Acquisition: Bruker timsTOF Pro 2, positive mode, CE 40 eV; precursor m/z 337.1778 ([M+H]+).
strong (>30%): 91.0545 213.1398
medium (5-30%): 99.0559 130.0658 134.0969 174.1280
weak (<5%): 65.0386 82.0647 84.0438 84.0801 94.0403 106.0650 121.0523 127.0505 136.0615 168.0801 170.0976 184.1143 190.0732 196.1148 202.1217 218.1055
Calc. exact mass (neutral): 336.1699
Which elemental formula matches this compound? C18H20N6O
Which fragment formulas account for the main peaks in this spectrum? 190.0732 C8H8N5O+, 174.1280 C12H16N+, 136.0615 C5H6N5+, 134.0969 C9H12N+, 130.0658 C9H8N+, 121.0523 C5H5N4+, 91.0545 C7H7+
Resolved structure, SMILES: Nc1ccnc(-c2noc(C3CCCN(Cc4ccccc4)C3)n2)n1
